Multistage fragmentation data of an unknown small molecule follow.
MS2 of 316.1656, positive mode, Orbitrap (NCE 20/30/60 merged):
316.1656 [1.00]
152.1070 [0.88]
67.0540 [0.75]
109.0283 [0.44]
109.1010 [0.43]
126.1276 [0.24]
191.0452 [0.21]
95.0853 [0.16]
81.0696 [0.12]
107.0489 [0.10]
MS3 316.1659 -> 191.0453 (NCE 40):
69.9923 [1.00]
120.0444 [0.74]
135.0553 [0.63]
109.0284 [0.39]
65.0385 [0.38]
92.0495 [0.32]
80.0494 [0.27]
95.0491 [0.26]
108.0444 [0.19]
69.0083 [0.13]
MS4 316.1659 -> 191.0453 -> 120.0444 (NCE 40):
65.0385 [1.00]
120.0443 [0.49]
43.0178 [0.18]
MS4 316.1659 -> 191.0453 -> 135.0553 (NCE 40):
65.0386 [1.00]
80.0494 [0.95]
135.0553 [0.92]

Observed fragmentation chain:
C17H22N3O3+ -(C8H15N)-> C9H7N2O3+ -(C2HNO2)-> C7H6NO+
C17H22N3O3+ -(C8H15N)-> C9H7N2O3+ -(C2O2)-> C7H7N2O+
Q: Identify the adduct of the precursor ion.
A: [M+H]+
Q: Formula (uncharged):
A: C17H21N3O3
Q: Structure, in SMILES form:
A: Cc1occc1-c1cc(NC(=O)N2CC3CCCCC3C2)no1
